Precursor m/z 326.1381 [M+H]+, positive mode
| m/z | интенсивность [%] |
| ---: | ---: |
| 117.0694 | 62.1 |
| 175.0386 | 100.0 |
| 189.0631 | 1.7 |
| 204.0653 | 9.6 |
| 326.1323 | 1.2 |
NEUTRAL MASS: 325.1314
CANDIDATE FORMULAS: C9H17F2N7O4 (-0.6 ppm), C17H21F2NOS (-1.1 ppm), C11H20F5NO4 (-1.3 ppm), C19H19NO4 (-1.8 ppm); 25 CHNOPSFCl formulas within 5 ppm
FORMULA: C19H19NO4
FRAGMENTS: 204.0653 C11H10NO3+; 175.0386 C10H7O3+; 117.0694 C9H9+
SMILES: COc1cccc2cc(C(=O)NCCC(O)c3ccccc3)oc12
INSTRUMENT: Orbitrap ID-X
COLLISION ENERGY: 30% (normalized)
